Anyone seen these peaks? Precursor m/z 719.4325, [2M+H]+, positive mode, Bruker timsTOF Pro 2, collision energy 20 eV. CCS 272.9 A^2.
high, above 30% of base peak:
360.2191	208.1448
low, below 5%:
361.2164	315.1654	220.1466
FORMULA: C19H26FN5O
FRAGMENTS: 360.2191 C19H27FN5O+, 208.1448 C11H18N3O+
GROUPS: lactam, secondary amine, pyridine, pyrazole, aryl fluoride
NAME: (5R,6S)-1-ethyl-5-({[1-(5-fluoropyridin-3-yl)ethyl]amino}methyl)-6-(1-methyl-1H-pyrazol-4-yl)piperidin-2-one
SMILES: CCN1C(=O)CCC(CNC(C)c2cncc(F)c2)C1c1cnn(C)c1
